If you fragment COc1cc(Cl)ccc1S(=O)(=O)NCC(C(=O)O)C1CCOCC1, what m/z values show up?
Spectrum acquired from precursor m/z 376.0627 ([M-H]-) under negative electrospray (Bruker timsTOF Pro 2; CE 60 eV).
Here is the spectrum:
DOMINANT (> 30 %)	77.9657, 140.9985, 187.9578, 219.9836
INTERMEDIATE (5–30 %)	78.9733, 126.0112
MINOR (≤ 5 %)	79.9816, 141.9836
CCS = 183.0
